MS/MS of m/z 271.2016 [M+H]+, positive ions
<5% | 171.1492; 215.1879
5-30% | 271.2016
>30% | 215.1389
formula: C14H26N2O3
smiles: C1CNCCC12COC(C)C2NC(=O)OC(C)(C)C
instrument: Orbitrap ID-X
collision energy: NCE 20
